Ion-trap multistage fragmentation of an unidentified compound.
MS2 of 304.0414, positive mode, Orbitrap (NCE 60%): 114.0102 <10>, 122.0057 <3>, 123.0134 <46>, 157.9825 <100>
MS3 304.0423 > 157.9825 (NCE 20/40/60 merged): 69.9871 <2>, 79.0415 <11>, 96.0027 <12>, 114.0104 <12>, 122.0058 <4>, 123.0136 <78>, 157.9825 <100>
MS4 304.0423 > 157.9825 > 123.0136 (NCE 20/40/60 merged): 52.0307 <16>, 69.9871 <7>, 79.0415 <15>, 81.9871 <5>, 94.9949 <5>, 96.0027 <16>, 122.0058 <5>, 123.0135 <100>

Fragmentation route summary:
C13H11ClN5S+ -(C7H6N4)-> C6H5ClNS+ -(Cl)-> C6H5NS+
{"adduct": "[M+H]+", "formula": "C13H10ClN5S", "name": "3-Chloro-4-(1-phenyl-1H-tetrazol-5-ylsulfanyl)-phenylamine", "smiles": "Nc1ccc(Sc2nnnn2-c2ccccc2)c(Cl)c1"}
